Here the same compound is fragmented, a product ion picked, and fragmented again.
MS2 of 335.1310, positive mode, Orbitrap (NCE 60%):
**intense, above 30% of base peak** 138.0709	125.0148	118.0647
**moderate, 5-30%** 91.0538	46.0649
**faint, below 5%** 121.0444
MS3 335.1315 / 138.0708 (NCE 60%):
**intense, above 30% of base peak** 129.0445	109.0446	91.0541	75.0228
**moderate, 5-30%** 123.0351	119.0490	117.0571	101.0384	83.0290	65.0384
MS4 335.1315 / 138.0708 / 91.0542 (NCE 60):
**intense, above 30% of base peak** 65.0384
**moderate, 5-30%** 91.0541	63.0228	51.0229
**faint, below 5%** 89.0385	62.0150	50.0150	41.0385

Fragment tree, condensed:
C18H21ClFN2O+, minus C10H12ClNO gives C8H9FN+, minus CH2FN gives C7H7+
adduct	[M+H]+
formula	C18H20ClFN2O
smiles	CN(C)C(CNC(=O)Cc1ccc(Cl)cc1)c1ccc(F)cc1
